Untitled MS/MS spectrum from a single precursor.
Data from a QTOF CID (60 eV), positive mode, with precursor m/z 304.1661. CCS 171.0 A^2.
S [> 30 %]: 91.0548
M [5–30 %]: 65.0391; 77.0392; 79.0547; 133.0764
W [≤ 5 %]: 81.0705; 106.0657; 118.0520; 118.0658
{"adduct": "[M+H]+", "neutral_mass": "303.1583", "precursor_ion": "C16H22N3O3+", "fragments": "133.0764 C8H9N2+, 91.0548 C7H7+, 77.0392 C6H5+", "diagnostic_ions": "77.0392 = phenyl", "formula": "C16H21N3O3", "rdbe": "8", "groups": "alcohol, aniline nitrogen, benzene ring", "smiles": "N(CC1(CCO)CCOC1)c1nc(-c2ccc(C)cc2)no1"}
